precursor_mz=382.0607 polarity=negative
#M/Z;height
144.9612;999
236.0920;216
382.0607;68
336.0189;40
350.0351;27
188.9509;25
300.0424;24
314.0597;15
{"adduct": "[M-H]-", "candidate_formulas": "C14H17ClF3N3O2S (-0.6 ppm), C20H10ClN7 (-1.7 ppm), C17H13N5O4S (-2.2 ppm), C18H19Cl2NO4 (-3.0 ppm), C10H19F2NO10S (-4.7 ppm); 81 CHNOPSFCl formulas within 5 ppm", "formula": "C18H19Cl2NO4", "precursor_ion": "C18H18Cl2NO4-", "neutral_losses": "C2H6O (ethanol) to 336.0189", "class": "Pyridines and derivatives / Hydropyridines", "groups": "ester; methoxy; benzene ring; aryl chloride", "name": "felodipine", "smiles": "CCOC(=O)C1=C(C)NC(C)=C(C(=O)OC)C1c1cccc(Cl)c1Cl", "instrument": "Orbitrap ID-X", "collision_energy": "NCE 15"}
